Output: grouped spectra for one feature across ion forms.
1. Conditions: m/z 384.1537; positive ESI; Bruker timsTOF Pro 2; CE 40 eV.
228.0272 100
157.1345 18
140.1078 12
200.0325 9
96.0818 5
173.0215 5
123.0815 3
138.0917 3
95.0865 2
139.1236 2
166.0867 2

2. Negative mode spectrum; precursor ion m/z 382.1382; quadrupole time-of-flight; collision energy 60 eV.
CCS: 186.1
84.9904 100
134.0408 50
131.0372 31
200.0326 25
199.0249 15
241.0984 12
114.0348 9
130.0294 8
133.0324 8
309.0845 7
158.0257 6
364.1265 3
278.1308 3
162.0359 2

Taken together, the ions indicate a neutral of 383.1464 from 384.1537 as [M+H]+, 383.1455 from 382.1382 as [M-H]-.
{"formula": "C18H20F3N3O3", "fragments": "from the [M-H]- precursor, 241.0984 C14H13N2O2-, 200.0326 C9H5F3NO-, 199.0249 C9H4F3NO-, 131.0372 C8H5NO-, 84.9904 CF3O-", "smiles": "NC(=O)CCC1CCCN(C(=O)c2cc3ccc(OC(F)(F)F)cc3[nH]2)C1"}
